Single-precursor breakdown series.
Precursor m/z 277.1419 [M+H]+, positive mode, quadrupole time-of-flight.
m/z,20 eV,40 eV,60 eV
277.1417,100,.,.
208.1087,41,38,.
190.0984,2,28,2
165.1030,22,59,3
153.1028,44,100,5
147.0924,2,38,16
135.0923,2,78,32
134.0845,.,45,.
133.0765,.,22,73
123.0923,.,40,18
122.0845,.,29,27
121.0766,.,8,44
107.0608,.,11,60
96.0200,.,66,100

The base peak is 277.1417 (C12H17N6O2+) when the collision energy is low and 96.0200 (C3H2N3O+) when it is high.
fragments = 208.1087 C10H14N3O2+, 190.0984 C10H12N3O+, 165.1030 C9H13N2O+, 153.1028 C8H13N2O+, 147.0924 C9H11N2+, 135.0923 C8H11N2+, 134.0845 C8H10N2+, 133.0765 C8H9N2+
formula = C12H16N6O2
smiles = [nH]1cnc(C(=O)NCC2CCOC2c2nccn2C)n1
